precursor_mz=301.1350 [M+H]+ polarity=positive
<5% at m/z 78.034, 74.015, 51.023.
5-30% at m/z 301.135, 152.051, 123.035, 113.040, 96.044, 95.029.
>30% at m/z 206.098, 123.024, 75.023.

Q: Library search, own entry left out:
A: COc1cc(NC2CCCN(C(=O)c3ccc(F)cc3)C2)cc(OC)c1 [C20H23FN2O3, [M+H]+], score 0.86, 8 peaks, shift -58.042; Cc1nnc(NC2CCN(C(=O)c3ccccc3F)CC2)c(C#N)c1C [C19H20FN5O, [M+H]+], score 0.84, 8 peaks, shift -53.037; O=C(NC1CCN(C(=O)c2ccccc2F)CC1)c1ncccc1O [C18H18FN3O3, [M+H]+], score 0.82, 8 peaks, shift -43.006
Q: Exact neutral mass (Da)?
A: 300.1274
Q: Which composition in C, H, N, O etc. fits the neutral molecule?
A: C17H17FN2O2
Q: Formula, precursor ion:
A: C17H18FN2O2+
Q: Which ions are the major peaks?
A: 206.098 C12H13FNO+; 152.051 C8H7FNO+; 123.024 C7H4FO+; 96.044 C5H6NO+; 95.029 C6H4F+; 75.023 C6H3+; 74.015 C6H2+
Q: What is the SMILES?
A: O=C(c1ccccc1F)N1CCC(Oc2ccccn2)CC1
Q: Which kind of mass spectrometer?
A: Orbitrap ID-X, MSn scans merged into one pseudo-MS2
Q: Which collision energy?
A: merged NCE 15/20/40/60
